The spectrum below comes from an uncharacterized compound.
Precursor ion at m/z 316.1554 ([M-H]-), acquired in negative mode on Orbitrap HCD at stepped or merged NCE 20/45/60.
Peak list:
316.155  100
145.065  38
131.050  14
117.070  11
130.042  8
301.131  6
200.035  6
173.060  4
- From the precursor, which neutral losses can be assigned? CH3 (a methyl radical) to 301.131
- Molecular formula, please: C18H23NO4
- Assigned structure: CC(=O)C1=C(O)C(=O)N(CCCOC(C)C)C1c1ccccc1
- Name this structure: 4-acetyl-3-hydroxy-1-(3-isopropoxypropyl)-5-phenyl-1,5-dihydro-2H-pyrrol-2-one
